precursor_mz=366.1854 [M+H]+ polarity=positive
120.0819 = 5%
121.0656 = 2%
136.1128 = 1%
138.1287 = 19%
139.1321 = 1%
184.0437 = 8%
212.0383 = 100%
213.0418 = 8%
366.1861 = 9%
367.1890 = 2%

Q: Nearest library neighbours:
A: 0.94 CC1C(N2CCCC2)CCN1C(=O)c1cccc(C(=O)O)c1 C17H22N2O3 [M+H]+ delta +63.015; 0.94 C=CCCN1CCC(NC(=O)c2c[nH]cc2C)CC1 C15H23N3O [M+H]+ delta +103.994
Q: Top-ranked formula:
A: C18H27N3O3S
Q: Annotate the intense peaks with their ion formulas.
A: 212.0383 C9H10NO3S+, 184.0437 C8H10NO2S+, 138.1287 C9H16N+
Q: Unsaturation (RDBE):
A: 7
Q: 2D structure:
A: Cc1cc(S(N)(=O)=O)cc(C(=O)NCC2CCN(C3CC3)CC2)c1C
Q: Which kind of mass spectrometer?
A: Bruker timsTOF Pro 2
Q: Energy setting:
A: 40 eV
Q: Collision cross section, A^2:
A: 188.7
